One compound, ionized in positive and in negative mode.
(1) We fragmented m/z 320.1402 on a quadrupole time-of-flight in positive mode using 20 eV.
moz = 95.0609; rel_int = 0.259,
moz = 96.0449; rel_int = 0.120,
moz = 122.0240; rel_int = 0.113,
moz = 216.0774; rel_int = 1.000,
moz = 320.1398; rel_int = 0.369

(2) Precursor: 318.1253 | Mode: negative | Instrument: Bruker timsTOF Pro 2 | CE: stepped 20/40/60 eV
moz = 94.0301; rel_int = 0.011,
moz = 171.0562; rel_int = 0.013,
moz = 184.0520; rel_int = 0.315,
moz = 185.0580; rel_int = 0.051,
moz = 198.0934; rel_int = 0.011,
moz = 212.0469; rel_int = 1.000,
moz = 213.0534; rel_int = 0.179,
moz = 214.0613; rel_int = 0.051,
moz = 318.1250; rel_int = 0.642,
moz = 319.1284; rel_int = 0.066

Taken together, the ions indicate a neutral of 319.1329 from 320.1402 as [M+H]+, 319.1326 from 318.1253 as [M-H]-.
FORMULA: C19H17N3O2
FRAGMENTS: from the [M+H]+ precursor, 216.0774 C11H10N3O2+; 122.0240 C6H4NO2+; 96.0449 C5H6NO+; 95.0609 C5H7N2+
SMILES: CC(Oc1ccc(C(=O)Nc2ccncc2)cn1)c1ccccc1
